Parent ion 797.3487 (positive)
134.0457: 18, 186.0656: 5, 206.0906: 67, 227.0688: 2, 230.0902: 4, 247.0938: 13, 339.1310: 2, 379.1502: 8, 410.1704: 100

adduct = [2M+Na]+
neutral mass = 387.1794
formula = C20H25N3O5
fragments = 230.0902 C10H13N3NaO2+, 206.0906 C8H13N3NaO2+, 186.0656 C10H8N3O+
groups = amide, alcohol, methoxy, benzene ring, pyrrolidine
smiles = CC=Cc1ccc(OCC(=O)N2CC(O)CC2c2nnc(CC)o2)c(OC)c1
instrument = Bruker timsTOF Pro 2
collision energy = 60 eV
ccs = 277.0
